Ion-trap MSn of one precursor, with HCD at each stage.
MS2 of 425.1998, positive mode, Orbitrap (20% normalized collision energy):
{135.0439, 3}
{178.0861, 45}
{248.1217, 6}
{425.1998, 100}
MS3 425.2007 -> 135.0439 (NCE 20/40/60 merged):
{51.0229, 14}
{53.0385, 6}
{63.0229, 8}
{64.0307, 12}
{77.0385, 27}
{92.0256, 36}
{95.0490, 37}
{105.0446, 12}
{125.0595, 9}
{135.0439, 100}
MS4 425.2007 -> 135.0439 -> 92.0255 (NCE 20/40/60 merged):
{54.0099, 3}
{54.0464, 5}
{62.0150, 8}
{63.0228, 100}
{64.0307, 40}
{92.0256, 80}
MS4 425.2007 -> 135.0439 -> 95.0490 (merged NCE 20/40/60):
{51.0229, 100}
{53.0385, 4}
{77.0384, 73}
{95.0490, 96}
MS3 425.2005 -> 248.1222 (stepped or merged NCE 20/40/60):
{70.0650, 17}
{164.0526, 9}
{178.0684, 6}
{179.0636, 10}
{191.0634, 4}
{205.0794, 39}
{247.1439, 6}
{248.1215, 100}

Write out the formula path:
C23H29N4O2S+ -(C15H22N4S)-> C8H7O2+ -(C2H3O)-> C6H4O+
C23H29N4O2S+ -(C15H22N4S)-> C8H7O2+ -(C2O)-> C6H7O+
C23H29N4O2S+ -(C10H11NO2)-> C13H18N3S+
Note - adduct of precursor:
[M+H]+
Formula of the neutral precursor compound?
C23H28N4O2S
Structure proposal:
COc1ccc(C(=O)NCCN2CCN(c3nc4c(C)c(C)ccc4s3)CC2)cc1
